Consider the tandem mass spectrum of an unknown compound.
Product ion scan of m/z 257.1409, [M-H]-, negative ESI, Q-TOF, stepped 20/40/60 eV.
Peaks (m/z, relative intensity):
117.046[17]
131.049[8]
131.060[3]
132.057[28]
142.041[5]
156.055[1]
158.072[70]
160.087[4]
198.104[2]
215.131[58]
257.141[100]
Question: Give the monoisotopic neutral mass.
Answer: 258.1481
Question: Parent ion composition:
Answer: C14H17N4O-
Question: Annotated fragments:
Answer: 215.131 C12H15N4-, 158.072 C9H8N3-, 132.057 C7H6N3-
Question: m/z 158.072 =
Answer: C9H8N3-
Question: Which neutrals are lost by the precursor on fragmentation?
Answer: C2H2O (ketene) to 215.131
Question: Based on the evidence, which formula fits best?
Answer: C14H18N4O
Question: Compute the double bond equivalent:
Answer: 8
Question: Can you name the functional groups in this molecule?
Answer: amide, aniline nitrogen, benzene ring, imidazole
Question: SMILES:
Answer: CC(=O)N1CCCN(c2nc3ccccc3[nH]2)CC1
